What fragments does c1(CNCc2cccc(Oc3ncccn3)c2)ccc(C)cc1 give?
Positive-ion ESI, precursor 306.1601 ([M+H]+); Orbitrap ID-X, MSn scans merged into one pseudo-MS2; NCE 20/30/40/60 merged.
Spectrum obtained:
'51.0229','11'
'77.0384','10'
'79.0540','13'
'95.0490','10'
'103.0540','7'
'105.0696','100'
'185.0709','9'
'289.1336','9'
